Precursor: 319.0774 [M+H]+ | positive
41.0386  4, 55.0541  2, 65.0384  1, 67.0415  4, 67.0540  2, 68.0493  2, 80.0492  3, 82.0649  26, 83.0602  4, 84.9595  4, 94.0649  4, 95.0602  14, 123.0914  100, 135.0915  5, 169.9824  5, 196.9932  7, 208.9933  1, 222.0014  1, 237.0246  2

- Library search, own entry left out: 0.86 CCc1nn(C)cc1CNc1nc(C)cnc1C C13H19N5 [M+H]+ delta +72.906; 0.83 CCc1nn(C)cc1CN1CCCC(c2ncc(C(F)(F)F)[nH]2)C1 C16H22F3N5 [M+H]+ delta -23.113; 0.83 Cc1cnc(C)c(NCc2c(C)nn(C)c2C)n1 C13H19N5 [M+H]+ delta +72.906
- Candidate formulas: C11H14N2O9 (+0.6 ppm), C8H14F3N4O4P (-1.1 ppm), C15H15ClN4S (-1.5 ppm), C11H13F2N4O3P (+2.5 ppm), C17H16Cl2N2 (+3.4 ppm); 41 CHNOPSFCl formulas within 5 ppm
- Give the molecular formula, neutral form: C15H15ClN4S
- Major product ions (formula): 196.9932 C8H6ClN2S+; 123.0914 C7H11N2+; 95.0602 C5H7N2+
- Resolved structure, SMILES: Cc1nccn1CC1CN(c2nc3ccc(Cl)cc3s2)C1
- Instrument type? Orbitrap ID-X
- Energy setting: NCE 60
